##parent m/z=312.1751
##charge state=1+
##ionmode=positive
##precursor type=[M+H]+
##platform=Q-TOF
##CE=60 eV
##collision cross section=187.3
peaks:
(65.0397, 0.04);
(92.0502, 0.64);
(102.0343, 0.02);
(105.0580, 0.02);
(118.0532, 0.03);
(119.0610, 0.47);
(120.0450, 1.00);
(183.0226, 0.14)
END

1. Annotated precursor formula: C15H26N3O2S+
2. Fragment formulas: 120.0450 C7H6NO+; 92.0502 C6H6N+
3. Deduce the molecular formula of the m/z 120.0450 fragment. C7H6NO+
4. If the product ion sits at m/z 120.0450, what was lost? C8H20N2OS
5. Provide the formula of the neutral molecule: C15H25N3O2S
6. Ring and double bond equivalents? 5
7. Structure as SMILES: CN(C)S(C)(=O)=NC(=O)c1ccc(NCC(C)(C)C)cc1
